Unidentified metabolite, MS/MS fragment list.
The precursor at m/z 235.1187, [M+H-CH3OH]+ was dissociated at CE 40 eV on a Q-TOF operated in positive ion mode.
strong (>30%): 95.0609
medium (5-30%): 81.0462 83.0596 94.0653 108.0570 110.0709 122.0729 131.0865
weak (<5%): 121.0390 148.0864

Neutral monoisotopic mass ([M+H-CH3OH]+): 235.1187 + 31.0189 = 266.1376 Da
Neutral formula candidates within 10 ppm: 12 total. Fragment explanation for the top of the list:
C12H18N4O3 -0.9 ppm, 100%
C9H19FN4O4 -5.2 ppm, 96%
C10H23N2O4P -7.2 ppm, 96%
Preferred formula C12H18N4O3 -- -0.9 ppm, RDBE 6, strongest fragment support.
Fragment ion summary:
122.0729 C6H8N3+, loss of C5H7NO2
110.0709 C5H8N3+, loss of C6H7NO2
108.0570 C5H6N3+, loss of C6H9NO2
95.0609 C5H7N2+, loss of C6H8N2O2
94.0653 C6H8N+, loss of C5H7N3O2
83.0596 C4H7N2+, loss of C7H8N2O2
81.0462 C4H5N2+, loss of C7H10N2O2
Which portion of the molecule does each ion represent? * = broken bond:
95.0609 *C(*)c1cnn(C)c1
83.0596 *c1cnn(C)c1
81.0462 *c1cnn(C)c1
Solution: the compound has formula C12H18N4O3 and SMILES n1(C)cc(C(OC)C(=O)N2CC(C(=O)NC)C2)cn1.
